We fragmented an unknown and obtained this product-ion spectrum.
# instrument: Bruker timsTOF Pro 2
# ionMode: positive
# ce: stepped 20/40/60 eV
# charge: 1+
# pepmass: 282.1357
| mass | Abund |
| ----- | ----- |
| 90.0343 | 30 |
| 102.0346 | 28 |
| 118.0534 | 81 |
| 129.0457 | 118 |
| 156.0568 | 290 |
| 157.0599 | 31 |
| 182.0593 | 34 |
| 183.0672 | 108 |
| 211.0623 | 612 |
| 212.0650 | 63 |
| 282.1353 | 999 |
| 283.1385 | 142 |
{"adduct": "[M+H]+", "formula": "C15H15N5O", "smiles": "N#Cc1cnn(-c2ccc(C(=O)N3CCCC3)cc2)c1N"}
